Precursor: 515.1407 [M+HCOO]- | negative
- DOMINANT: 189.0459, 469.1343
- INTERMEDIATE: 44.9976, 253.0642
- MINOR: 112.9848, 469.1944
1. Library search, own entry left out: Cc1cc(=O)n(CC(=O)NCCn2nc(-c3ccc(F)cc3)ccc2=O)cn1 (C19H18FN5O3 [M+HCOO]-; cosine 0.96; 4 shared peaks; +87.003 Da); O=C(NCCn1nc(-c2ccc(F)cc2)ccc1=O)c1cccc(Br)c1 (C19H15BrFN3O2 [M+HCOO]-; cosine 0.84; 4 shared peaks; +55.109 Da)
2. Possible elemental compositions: C23H23FN4O4S (+0.2 ppm), C20H27ClF4N2O2S (+1.5 ppm), C16H29F3O10S (-1.8 ppm), C18H27ClN8OS2 (-2.7 ppm); 178 CHNOPSFCl formulas within 5 ppm
3. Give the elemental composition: C23H23FN4O4S
4. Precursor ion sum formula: C24H24FN4O6S-
5. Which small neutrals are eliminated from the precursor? CH2O2 (formic acid from the adduct) to 469.1343
6. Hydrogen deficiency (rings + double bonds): 14
7. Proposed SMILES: O=C(NCCn1nc(-c2ccc(F)cc2)ccc1=O)c1ccc(S(=O)(=O)N2CCCC2)cc1
8. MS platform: Orbitrap ID-X
9. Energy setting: NCE 15%
